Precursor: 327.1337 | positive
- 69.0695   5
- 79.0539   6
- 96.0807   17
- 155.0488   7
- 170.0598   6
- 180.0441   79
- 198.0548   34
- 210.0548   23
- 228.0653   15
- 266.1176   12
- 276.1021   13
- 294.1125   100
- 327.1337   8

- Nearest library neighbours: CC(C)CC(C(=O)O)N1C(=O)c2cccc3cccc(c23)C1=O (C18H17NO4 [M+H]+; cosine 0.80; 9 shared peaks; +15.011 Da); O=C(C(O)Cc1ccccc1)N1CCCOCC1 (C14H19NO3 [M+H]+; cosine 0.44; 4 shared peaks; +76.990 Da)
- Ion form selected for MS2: [M+H]+
- Molecular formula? C18H18N2O4
- Compound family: Isoquinolones and derivatives
- Report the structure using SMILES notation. C(CCCN1C(=O)c2cccc3cccc(c23)C1=O)CC(=O)NO
- Name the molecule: scriptaid
- Instrument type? Orbitrap ID-X
- Which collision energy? NCE 15/20/60 merged
